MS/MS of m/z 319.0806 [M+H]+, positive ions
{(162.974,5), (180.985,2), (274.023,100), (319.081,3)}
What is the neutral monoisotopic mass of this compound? 318.0732. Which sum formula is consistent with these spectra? C16H19BrN2. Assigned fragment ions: 274.023 C14H13BrN+. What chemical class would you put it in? Pyridines and derivatives / Pheniramines. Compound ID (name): Brompheniramine. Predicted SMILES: CN(C)CCC(c1ccc(Br)cc1)c1ccccn1. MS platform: Orbitrap ID-X. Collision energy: NCE 20%.
